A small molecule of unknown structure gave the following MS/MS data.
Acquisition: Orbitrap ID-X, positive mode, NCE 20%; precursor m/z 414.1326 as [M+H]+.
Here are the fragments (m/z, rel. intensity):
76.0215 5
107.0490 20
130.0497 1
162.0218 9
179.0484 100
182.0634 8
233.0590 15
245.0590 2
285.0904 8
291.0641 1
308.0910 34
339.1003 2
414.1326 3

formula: C17H23N3O7S
name: S-(4-Hydroxybenzyl)glutathione
smiles: NC(CCC(=O)NC(CSCc1ccc(O)cc1)C(=O)NCC(=O)O)C(=O)O
